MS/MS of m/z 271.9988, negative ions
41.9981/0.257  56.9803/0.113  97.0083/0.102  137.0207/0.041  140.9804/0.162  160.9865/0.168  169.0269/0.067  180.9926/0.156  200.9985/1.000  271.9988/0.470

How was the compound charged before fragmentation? [M-H]-
Which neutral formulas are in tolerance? C14H5F2NOS (+0.3 ppm), C7H13FNO3PS2 (+0.8 ppm), C8H5ClFN5O3 (-1.5 ppm), C7H9ClFNO7 (+3.4 ppm), C11H6F3NO2S (-3.9 ppm); 21 CHNOPSFCl formulas within 5 ppm
Suggest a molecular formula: C11H6F3NO2S
Structural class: Trifluoromethylbenzenes
What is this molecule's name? TCS-PIM-1-4a
Structure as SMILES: O=C1NC(=O)SC1=Cc1cccc(C(F)(F)F)c1
Instrument: Orbitrap ID-X, MSn scans merged into one pseudo-MS2
Energy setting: NCE 20/30/40/60 merged
